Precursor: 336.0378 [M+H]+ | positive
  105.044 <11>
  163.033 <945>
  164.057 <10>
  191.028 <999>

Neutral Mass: 335.0295
Formula: C15H11ClFN3OS
Smiles: CC(Sc1cc(C#N)ccn1)C(=O)Nc1cc(Cl)ccc1F
Name: N-(5-chloro-2-fluorophenyl)-2-[(4-cyanopyridin-2-yl)sulfanyl]propanamide
Instrument: Bruker timsTOF Pro 2
Collision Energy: 20 eV
Ccs: 179.5
